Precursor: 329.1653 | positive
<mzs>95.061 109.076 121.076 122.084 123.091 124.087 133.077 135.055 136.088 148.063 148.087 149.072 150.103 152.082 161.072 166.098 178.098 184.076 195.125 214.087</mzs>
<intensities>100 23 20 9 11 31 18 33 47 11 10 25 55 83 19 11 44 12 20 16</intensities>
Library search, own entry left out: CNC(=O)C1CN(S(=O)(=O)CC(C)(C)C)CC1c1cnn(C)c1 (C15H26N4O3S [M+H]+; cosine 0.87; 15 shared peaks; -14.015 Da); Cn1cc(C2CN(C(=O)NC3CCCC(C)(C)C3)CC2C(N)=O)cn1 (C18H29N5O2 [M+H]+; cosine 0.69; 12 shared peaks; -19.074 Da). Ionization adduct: [M+H]+. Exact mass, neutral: 328.1569. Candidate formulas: C14H24N4O3S (+3.4 ppm), C12H26FN2O5P (+5.1 ppm), C14H27ClF2N2S (+8.7 ppm); 41 CHNOPSFCl formulas within 10 ppm. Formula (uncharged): C14H24N4O3S. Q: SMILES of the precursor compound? Cn1cc(C2CN(S(=O)(=O)CC(C)(C)C)CC2C(N)=O)cn1. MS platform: Bruker timsTOF Pro 2. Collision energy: 40 eV. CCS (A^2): 182.0.
